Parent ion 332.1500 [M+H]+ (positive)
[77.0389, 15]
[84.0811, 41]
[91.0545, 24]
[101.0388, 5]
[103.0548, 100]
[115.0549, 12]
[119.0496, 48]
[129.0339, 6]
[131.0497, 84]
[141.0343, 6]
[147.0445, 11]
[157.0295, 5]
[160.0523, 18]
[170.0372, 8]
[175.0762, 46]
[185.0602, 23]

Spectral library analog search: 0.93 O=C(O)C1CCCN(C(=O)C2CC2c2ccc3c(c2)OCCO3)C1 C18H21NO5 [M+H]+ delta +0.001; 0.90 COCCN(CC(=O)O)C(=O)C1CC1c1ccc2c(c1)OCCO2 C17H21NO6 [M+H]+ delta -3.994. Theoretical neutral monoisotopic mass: 331.1420. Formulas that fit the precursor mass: C18H21NO5 (+2.3 ppm), C18H22ClN3O (-7.3 ppm), C13H19F2N5O3 (-8.7 ppm); 43 CHNOPSFCl formulas within 10 ppm. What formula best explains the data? C18H21NO5. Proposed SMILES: O1CCOc2ccc(C3CC3C(=O)N3CCCCC3C(=O)O)cc21. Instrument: Bruker timsTOF Pro 2. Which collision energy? 60 eV. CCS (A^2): 180.4.
